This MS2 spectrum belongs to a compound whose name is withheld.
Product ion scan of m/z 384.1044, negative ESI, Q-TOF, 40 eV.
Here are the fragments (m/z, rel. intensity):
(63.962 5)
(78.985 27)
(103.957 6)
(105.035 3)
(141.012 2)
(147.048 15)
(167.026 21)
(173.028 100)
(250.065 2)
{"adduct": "[M-H]-", "formula": "C18H24ClNO4S", "groups": "amide; benzene ring; morpholine; aryl chloride", "smiles": "CC1C(c2cccc(Cl)c2)OCCN1C(=O)CS(=O)(=O)C1CCCC1"}
